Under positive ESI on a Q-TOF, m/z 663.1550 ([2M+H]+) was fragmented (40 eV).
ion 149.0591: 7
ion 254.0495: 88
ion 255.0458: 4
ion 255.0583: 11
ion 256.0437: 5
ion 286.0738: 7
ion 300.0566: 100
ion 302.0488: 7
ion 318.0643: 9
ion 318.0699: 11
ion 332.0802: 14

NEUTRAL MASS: 331.0726
FORMULA: C13H17NO7S
PRECURSOR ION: C26H35N2O14S2+
GROUPS: carboxylic acid; ester; alcohol; methoxy; sulfonamide; benzene ring
SMILES: COC(=O)c1cccc(S(=O)(=O)NCC(C)(O)C(=O)O)c1C
